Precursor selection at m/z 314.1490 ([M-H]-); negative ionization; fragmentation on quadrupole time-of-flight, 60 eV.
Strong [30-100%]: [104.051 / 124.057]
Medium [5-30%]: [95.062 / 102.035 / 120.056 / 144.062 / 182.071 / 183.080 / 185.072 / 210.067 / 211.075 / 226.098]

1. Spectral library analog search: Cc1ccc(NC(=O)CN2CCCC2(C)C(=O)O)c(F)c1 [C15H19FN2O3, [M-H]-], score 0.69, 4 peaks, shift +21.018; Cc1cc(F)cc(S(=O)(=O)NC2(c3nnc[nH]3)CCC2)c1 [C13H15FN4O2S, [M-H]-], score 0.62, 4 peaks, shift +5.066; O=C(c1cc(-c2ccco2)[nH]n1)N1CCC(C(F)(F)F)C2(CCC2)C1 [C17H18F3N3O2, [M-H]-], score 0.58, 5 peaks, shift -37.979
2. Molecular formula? C15H20F3N3O
3. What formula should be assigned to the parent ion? C15H19F3N3O-
4. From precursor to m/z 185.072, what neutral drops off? C4H10F3N
5. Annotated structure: Cc1nc(C(=O)N2CCC(C(F)(F)F)C3(CCC3)C2)c(C)[nH]1
6. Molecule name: 6-(2,5-dimethyl-1H-imidazole-4-carbonyl)-9-(trifluoromethyl)-6-azaspiro[3.5]nonane
